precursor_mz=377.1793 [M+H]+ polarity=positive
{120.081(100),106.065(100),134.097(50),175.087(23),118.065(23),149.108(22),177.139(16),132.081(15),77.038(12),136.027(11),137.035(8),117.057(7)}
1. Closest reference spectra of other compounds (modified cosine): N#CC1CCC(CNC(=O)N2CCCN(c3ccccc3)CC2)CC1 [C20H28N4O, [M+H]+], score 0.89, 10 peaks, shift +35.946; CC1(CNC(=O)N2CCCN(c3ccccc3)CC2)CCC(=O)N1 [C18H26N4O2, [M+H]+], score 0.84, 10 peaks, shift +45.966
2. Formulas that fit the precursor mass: C22H24N4S (-0.4 ppm), C13H30ClFN4O3S (+2.4 ppm), C19H22F2N4O2 (+2.5 ppm), C21H28O4S (+3.2 ppm), C15H18F2N10 (+9.6 ppm); 88 CHNOPSFCl formulas within 10 ppm
3. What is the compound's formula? C19H22F2N4O2
4. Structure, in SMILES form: O=C(Nc1cccnc1OCC(F)F)N1CCCN(c2ccccc2)CC1
5. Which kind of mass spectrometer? Bruker timsTOF Pro 2
6. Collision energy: 60 eV
7. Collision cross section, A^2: 182.2
